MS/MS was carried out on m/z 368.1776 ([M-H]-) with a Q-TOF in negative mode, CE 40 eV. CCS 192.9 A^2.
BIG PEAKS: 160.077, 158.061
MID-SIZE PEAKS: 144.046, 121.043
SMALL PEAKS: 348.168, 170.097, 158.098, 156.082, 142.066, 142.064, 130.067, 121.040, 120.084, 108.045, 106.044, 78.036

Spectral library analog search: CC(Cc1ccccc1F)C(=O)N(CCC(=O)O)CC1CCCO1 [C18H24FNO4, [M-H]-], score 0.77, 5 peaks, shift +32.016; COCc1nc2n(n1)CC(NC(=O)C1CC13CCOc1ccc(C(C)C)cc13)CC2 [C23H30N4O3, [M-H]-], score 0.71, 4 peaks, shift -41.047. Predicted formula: C21H24FN3O2. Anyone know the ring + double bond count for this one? 11. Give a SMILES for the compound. CC(Cc1ccccc1F)C(=O)NC1CCN(C(=O)c2ccncc2)CC1.
